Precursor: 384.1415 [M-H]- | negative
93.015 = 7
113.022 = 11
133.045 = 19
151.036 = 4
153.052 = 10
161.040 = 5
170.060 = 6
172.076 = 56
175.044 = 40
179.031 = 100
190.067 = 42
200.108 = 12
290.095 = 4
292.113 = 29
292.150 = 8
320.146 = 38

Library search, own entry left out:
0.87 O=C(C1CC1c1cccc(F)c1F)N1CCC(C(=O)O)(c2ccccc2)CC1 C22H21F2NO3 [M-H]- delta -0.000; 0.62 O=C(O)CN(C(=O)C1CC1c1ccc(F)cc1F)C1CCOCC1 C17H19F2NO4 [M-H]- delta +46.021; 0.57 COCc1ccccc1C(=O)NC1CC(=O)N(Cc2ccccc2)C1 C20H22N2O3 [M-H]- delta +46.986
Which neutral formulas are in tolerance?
C22H21F2NO3 (-0.5 ppm), C17H21F6NO2 (+2.9 ppm), C13H26F2N5O2PS (-6.5 ppm); 100 CHNOPSFCl formulas within 10 ppm
What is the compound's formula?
C22H21F2NO3
Neutral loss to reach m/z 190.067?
C11H11FO2
What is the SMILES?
O=C(C1CC1c1cc(F)ccc1F)N1CCC(C(=O)O)(c2ccccc2)CC1
Instrument:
Bruker timsTOF Pro 2
CE:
40 eV
CCS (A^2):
210.7
